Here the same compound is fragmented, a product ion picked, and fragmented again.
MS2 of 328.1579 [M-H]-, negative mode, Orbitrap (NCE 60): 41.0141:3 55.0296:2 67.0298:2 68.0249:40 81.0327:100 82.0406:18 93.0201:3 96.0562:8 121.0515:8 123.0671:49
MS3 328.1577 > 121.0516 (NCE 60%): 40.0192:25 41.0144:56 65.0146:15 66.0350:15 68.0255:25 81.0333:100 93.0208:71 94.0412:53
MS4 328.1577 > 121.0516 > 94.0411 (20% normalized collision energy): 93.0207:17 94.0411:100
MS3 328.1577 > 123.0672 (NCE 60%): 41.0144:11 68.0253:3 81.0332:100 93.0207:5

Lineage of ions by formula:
C17H19FN5O- -(C12H14FNO)-> C5H5N4- -(CHN)-> C4H4N3-
C17H19FN5O- -(C12H12FNO)-> C5H7N4-
What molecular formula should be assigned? C17H20FN5O. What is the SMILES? O=C(NCC1(Cc2ccc(F)cc2)CC1)N1CCn2ncnc2C1.
